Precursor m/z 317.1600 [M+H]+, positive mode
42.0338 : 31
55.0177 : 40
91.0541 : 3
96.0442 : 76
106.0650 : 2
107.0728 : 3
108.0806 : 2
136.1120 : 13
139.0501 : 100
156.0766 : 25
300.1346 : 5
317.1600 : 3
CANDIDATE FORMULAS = C13H24ClF3N2O (-0.6 ppm), C16H20N4O3 (-2.6 ppm), C9H20N10OS (-4.8 ppm); 19 CHNOPSFCl formulas within 5 ppm
FORMULA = C16H20N4O3
FRAGMENTS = 300.1346 C16H18N3O3+, 156.0766 C6H10N3O2+, 139.0501 C6H7N2O2+, 136.1120 C9H14N+, 107.0728 C7H9N+, 42.0338 C2H4N+
DIAGNOSTIC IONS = 91.0541 = benzyl/tropylium
GROUPS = urea; benzene ring; pyrimidine
SMILES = CCc1ccc(NC(=O)NCc2cn(C)c(=O)[nH]c2=O)cc1C
INSTRUMENT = Orbitrap ID-X, MSn scans merged into one pseudo-MS2
COLLISION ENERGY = stepped or merged NCE 15/20/40/60
